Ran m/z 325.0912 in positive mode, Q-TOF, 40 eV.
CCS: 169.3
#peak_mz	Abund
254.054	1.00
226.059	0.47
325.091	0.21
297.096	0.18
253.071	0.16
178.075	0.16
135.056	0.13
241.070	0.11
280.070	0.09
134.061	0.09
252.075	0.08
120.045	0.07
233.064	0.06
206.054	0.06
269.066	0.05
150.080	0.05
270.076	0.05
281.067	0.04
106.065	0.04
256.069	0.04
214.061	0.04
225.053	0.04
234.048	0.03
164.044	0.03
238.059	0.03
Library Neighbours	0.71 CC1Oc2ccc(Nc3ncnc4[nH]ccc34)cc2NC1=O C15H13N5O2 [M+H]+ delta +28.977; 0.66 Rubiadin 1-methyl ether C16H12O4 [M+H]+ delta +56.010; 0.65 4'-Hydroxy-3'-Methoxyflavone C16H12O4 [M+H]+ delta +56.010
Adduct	[M+H]+
Formula	C14H11F3N4O2
Fragments	297.096 C13H12F3N4O+, 254.054 C11H7F3N3O+, 253.071 C13H9N4O2+, 241.070 C10H8F3N4+, 226.059 C10H7F3N3+
Smiles	CC1Oc2ccc(Nc3nccc(C(F)(F)F)n3)cc2NC1=O
